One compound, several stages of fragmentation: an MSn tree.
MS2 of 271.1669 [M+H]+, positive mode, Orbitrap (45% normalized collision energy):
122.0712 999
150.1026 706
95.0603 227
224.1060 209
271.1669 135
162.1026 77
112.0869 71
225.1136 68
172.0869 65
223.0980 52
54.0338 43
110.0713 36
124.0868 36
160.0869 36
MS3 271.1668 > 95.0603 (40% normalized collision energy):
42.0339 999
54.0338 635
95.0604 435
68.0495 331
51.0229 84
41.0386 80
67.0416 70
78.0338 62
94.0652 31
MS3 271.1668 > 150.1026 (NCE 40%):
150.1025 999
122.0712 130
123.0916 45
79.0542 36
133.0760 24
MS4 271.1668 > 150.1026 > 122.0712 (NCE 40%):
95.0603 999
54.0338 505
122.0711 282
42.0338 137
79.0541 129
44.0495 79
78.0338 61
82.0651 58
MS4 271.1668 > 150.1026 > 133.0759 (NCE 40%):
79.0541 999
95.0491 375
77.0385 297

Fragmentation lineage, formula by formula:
C14H19N6+ -(C9H12N4)-> C5H7N2+
C14H19N6+ -(C6H7N3)-> C8H12N3+ -(C2H4)-> C6H8N3+
C14H19N6+ -(C6H7N3)-> C8H12N3+ -(H3N)-> C8H9N2+
formula	C14H18N6
smiles	Cn1nc(N)c2c1CN(c1ncnc3c1CCCC3)C2
